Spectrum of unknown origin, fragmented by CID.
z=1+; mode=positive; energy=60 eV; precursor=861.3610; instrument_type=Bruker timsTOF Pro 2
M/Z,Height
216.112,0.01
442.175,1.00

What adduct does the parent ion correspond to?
[2M+Na]+
Give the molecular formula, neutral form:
C21H26FN3O5
What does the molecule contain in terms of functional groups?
ester, amide, alcohol, methoxy, benzene ring, indole, piperidine
Enter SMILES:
COC(=O)C(O)C1CCN(C(=O)C(Cc2c[nH]c3cc(F)ccc23)NC(C)=O)CC1
